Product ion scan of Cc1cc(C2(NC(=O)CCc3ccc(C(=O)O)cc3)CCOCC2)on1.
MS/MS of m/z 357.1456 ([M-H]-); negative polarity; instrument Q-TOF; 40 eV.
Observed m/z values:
**HIGH [>30%]** 152.071 [C8H10NO2-]	181.098 [C9H13N2O2-]
**MID [5-30%]** 94.065 [C6H8N-]	95.048	107.037	122.062 [C7H8NO-]	123.058 [C6H7N2O-]	173.062	181.029	200.107 [C13H14NO-]	258.114 [C15H16NO3-]	285.136 [C17H19NO3-]
**LOW [<5%]** 96.045 [C5H6NO-]	131.050 [C9H7O-]	147.055	284.126
